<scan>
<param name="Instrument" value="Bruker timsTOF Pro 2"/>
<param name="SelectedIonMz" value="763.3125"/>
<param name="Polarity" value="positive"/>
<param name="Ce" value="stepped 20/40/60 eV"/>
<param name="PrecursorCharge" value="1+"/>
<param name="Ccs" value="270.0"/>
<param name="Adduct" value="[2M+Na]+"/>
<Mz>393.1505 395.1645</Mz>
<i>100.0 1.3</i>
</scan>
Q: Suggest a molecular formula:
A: C20H20F2N4O
Q: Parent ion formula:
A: C40H40F4N8NaO2+
Q: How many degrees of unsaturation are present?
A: 12
